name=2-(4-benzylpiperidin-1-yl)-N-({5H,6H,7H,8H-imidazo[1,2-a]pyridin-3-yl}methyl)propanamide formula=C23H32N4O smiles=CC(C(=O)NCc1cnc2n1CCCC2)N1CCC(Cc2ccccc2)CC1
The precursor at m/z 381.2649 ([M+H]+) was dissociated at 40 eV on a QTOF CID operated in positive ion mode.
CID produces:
123.092 = 6 [C7H11N2+], 135.092 = 100 [C8H11N2+], 150.103 = 6 [C8H12N3+], 152.119 = 14 [C8H14N3+], 162.103 = 7 [C9H12N3+], 178.134 = 59 [C10H16N3+], 180.113 = 22 [C9H14N3O+], 202.160 = 30 [C14H20N+], 206.129 = 14 [C11H16N3O+], 381.265 = 39 [C23H33N4O+].
